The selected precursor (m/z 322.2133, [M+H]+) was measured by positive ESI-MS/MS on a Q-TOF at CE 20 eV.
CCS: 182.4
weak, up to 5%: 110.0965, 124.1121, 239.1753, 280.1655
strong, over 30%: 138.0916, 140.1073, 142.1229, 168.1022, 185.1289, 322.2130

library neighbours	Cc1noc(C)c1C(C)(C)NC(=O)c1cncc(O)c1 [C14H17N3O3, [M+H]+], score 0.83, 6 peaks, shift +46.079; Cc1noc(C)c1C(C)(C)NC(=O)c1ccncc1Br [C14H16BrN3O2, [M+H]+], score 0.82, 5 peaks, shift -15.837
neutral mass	321.2052
formula	C17H27N3O3
groups	lactam; urea; pyrrolidine
name	N-[1-(2-methylcyclopropyl)-5-oxopyrrolidin-3-yl]-2-(oxolan-2-yl)pyrrolidine-1-carboxamide
smiles	CC1CC1N1CC(NC(=O)N2CCCC2C2CCCO2)CC1=O
